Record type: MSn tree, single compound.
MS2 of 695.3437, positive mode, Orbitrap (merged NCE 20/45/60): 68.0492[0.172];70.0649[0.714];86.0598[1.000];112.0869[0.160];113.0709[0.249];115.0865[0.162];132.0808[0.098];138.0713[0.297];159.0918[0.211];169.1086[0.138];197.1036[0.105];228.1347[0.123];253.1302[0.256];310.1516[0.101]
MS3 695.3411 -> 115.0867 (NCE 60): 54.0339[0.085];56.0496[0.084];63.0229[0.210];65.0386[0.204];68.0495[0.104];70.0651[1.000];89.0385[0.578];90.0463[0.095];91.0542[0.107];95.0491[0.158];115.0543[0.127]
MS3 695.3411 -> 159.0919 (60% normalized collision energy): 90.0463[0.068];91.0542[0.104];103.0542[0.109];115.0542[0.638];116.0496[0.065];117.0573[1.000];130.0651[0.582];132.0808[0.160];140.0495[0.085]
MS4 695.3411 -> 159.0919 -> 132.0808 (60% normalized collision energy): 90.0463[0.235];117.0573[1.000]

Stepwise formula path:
C33H44FN10O6+ -(C28H33FN8O5)-> C5H11N2O+
C33H44FN10O6+ -(C23H33FN8O6)-> C10H11N2+ -(CHN)-> C9H10N+
Which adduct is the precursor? [M+H]+. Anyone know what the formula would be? C33H43FN10O6. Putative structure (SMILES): NC(=O)C(Cc1c[nH]c2ccccc12)NC(=O)CNC(=O)C(CCCN=C(N)N)NC(=O)C1CC(O)CN1C(=O)C(N)Cc1ccc(F)cc1. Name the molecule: Nemifitide.
